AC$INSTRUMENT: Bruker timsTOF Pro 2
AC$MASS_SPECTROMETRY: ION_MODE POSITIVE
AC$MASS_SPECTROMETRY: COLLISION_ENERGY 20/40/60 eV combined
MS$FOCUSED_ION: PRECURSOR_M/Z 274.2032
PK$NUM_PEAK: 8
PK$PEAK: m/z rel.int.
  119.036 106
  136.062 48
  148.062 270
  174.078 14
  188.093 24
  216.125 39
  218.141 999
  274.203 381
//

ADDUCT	[M+H]+
NEUTRAL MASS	273.1953
FORMULA	C15H23N5
FRAGMENTS	218.141 C11H16N5+, 148.062 C6H6N5+, 119.036 C5H3N4+
NAME	1-{1-tert-butyl-1H-pyrazolo[3,4-d]pyrimidin-4-yl}-4-methylpiperidine
SMILES	c12ncnc(N3CCC(C)CC3)c1cnn2C(C)(C)C
